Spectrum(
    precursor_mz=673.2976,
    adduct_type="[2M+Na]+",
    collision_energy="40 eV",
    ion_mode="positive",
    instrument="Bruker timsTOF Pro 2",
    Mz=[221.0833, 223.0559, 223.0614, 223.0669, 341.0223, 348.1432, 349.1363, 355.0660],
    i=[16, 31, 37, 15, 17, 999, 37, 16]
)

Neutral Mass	325.1539
Formula	C17H19N5O2
Smiles	CCN(Cc1ccco1)C(=O)NCc1ccnc(-n2cccn2)c1
Name	3-ethyl-3-[(furan-2-yl)methyl]-1-{[2-(1H-pyrazol-1-yl)pyridin-4-yl]methyl}urea
